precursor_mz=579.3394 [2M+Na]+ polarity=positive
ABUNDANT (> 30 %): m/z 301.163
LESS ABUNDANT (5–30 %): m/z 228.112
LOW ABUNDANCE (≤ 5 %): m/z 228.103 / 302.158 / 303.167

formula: C14H22N4O2
precursor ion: C28H44N8NaO4+
fragments: 301.163 C14H22N4NaO2+
groups: amide; imidazole
smiles: CCNC(=O)C1(NC(=O)c2c[nH]c(CC)n2)CCCC1
name: 2-ethyl-N-[1-(ethylcarbamoyl)cyclopentyl]-1H-imidazole-4-carboxamide
instrument: Bruker timsTOF Pro 2
collision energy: 40 eV
ccs: 254.6
